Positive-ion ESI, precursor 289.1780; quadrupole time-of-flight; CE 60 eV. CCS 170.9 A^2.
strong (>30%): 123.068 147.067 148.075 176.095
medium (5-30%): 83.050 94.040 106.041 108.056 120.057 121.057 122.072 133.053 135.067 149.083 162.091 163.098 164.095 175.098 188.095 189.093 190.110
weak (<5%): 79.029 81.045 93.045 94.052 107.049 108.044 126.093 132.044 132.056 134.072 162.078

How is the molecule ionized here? [M+H]+. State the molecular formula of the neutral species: C14H20N6O. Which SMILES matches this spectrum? CCCC1C(=O)NCCN1c1nc(C)nc2c1cnn2C.
